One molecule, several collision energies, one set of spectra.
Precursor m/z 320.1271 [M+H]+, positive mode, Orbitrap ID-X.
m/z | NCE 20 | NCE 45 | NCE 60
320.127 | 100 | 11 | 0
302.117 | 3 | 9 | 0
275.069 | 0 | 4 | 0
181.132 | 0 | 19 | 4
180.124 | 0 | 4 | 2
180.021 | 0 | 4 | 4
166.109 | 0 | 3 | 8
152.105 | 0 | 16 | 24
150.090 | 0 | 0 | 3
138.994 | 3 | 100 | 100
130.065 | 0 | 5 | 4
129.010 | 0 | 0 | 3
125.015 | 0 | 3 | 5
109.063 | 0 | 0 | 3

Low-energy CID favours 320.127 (C15H19ClN5O+), whereas high-energy CID favours 138.994 (C7H4ClO+).
1. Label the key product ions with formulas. 181.132 C8H15N5+; 152.105 C7H12N4+; 138.994 C7H4ClO+
2. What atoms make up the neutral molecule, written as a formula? C15H18ClN5O
3. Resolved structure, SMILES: CN(C)c1ncc(NC(=O)c2ccccc2Cl)c(N(C)C)n1
